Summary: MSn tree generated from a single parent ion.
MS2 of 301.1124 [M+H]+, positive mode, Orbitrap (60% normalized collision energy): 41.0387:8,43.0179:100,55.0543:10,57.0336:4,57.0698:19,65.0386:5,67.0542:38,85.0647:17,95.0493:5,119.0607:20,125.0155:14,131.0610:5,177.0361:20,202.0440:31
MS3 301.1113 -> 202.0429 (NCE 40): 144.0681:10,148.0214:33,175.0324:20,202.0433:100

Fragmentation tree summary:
C15H17N4OS+ -(C5H9NO)-> C10H8N3S+
1. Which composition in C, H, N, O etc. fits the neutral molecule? C15H16N4OS
2. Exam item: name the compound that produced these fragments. 2-[4-(oxolan-2-ylmethylamino)quinazolin-2-yl]sulfanylacetonitrile
3. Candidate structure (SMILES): N#CCSc1nc(NCC2CCCO2)c2ccccc2n1
